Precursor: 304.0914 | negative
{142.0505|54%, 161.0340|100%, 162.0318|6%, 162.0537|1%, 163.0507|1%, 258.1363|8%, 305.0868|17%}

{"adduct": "[M-H]-", "neutral_mass": "305.0987", "formula": "C12H14F3N3O3", "fragments": "161.0340 C6H4F3N2-, 142.0505 C6H8NO3-", "groups": "alcohol, urea, pyridine, trifluoromethyl", "name": "3-[3-(hydroxymethyl)oxolan-3-yl]-1-[6-(trifluoromethyl)pyridin-3-yl]urea", "smiles": "O=C(Nc1ccc(C(F)(F)F)nc1)NC1(CO)CCOC1", "instrument": "Bruker timsTOF Pro 2", "collision_energy": "20/40/60 eV combined", "ccs": "173.8"}
